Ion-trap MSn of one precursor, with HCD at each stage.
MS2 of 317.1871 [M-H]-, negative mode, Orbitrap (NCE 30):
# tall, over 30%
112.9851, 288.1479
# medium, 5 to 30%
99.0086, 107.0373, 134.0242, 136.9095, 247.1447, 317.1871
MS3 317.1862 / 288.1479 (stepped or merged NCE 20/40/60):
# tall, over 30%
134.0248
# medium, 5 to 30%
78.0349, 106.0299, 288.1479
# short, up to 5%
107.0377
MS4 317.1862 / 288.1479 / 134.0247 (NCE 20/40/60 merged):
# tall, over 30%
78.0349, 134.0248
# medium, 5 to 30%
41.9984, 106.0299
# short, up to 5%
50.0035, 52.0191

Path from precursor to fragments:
C18H25N2O3-, minus C2H5 gives C16H20N2O3-, minus C9H16NO gives C7H4NO2-
Formula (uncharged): C18H26N2O3. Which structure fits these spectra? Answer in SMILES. CCCC(=O)N1CCC(C(=O)Nc2ccc(OCC)cc2)CC1.
